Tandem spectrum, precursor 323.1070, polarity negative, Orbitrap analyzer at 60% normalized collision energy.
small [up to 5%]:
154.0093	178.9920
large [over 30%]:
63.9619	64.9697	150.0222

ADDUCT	[M-H]-
CANDIDATE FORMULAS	C15H20N2O4S (-0.3 ppm), C18H17ClN4 (+0.3 ppm), C13H22FO6P (+1.5 ppm), C12H18F2N2O6 (+3.0 ppm); 28 CHNOPSFCl formulas within 5 ppm
FORMULA	C15H20N2O4S
SMILES	Cc1ccc(S(=O)(=O)N2CCOCC2)cc1C(=O)NC1CC1
